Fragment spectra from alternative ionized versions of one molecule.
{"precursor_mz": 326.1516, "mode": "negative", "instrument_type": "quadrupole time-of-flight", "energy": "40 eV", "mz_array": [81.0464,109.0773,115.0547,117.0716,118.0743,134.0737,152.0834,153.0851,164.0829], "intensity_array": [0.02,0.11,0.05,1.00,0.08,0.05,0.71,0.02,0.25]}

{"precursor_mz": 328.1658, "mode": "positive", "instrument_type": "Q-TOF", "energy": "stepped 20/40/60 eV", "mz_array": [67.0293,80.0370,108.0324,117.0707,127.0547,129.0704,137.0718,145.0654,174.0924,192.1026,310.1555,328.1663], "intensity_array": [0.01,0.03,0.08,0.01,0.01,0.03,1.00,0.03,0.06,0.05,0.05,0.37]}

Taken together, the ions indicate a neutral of 327.1589 from 326.1516 as [M-H]-; 327.1585 from 328.1658 as [M+H]+.
Q: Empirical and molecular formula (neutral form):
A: C18H21N3O3
Q: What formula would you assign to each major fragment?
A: from the [M-H]- precursor, 164.0829 C8H10N3O-, 152.0834 C7H10N3O-, 117.0716 C9H9-, 115.0547 C9H7-, 109.0773 C6H9N2-
Q: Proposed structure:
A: c1(CCC)cc(C(=O)N2CC(C(=O)O)C(c3ccccc3)C2)[nH]n1
Q: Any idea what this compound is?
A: rac-(3R,4R)-4-phenyl-1-(3-propyl-1H-pyrazole-5-carbonyl)pyrrolidine-3-carboxylic acid
